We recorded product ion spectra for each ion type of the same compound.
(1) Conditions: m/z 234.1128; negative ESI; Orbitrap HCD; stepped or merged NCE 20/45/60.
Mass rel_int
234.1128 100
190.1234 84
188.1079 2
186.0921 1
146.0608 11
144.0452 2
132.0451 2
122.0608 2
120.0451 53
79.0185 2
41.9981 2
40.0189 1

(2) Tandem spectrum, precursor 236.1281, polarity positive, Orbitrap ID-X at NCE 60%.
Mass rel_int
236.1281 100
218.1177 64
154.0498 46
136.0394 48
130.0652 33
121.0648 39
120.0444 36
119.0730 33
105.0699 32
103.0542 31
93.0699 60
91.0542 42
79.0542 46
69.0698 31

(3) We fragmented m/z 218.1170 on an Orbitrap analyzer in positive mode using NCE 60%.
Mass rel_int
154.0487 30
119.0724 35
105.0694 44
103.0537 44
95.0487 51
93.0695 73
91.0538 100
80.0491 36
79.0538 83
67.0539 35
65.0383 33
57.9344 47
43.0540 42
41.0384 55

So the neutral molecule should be 235.1201 from 234.1128 as [M-H]-, 235.1208 from 236.1281 as [M+H]+, 235.1203 from 218.1170 as [M+H-H2O]+.
Question: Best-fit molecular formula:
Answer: C13H17NO3
Question: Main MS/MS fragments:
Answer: from the [M+H-H2O]+ precursor, 119.0724 C8H9N+, 80.0491 C5H6N+, 67.0539 C5H7+, 43.0540 C3H7+, 41.0384 C3H5+
Question: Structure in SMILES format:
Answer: C1(C(C)C)CCc2[nH]c(=O)c(C(=O)O)cc2C1
